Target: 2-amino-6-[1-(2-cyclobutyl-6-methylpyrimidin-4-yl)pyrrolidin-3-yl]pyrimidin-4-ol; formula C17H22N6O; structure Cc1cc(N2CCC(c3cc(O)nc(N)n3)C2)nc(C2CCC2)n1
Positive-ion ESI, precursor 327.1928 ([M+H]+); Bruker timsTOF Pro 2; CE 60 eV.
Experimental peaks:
119.0612|44 "C7H7N2+" / 122.0610|82 / 136.0877|31 "C7H10N3+"
147.0563|31 "C8H7N2O+" / 148.0877|48 "C8H10N3+" / 164.0824|16 "C8H10N3O+"
212.1188|100 / 214.1346|70 "C13H16N3+" / 215.1317|29
240.1145|81 / 282.1358|40 "C15H16N5O+" / 299.1617|14 "C15H19N6O+"
Collision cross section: 184.7
